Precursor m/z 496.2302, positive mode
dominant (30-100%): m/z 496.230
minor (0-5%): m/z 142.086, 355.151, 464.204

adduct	[M+H]+
formula	C24H29N7O5
fragments	464.204 C23H26N7O4+
neutral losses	CH4O (methanol) to 464.204
groups	methoxy, carbamate, benzene ring, piperidine, morpholine, pyrazole, pyrimidine
smiles	COC(=O)Nc1ccc(-c2nc(N3CCOCC3)c3cnn(C4CCN(C(=O)OC)CC4)c3n2)cc1
instrument	Orbitrap ID-X
collision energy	NCE 20
